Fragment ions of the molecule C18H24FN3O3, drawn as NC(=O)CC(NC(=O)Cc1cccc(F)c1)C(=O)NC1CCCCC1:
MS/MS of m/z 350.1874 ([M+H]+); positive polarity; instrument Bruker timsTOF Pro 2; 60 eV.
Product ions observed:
Big peaks [above 30% of base peak]	109.046 [C7H6F+]
Mid-size peaks [5-30%]	83.030, 83.087 [C6H11+], 97.041, 98.025
Small peaks [below 5%]	70.030 [C3H4NO+], 73.041, 80.014, 87.056 [C3H7N2O+], 115.051 [C4H7N2O2+]
Collision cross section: 184.4
